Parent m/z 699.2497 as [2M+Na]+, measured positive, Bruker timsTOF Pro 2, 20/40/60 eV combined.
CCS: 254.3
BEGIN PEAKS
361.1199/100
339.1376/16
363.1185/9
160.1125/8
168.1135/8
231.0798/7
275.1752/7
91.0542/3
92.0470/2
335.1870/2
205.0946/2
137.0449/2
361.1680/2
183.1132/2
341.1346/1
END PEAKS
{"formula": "C16H22N2O4S", "groups": "amide; sulfonamide; benzene ring; morpholine; pyrrolidine", "smiles": "C1COCCN1C(=O)C1CCCN1S(=O)(=O)Cc1ccccc1"}
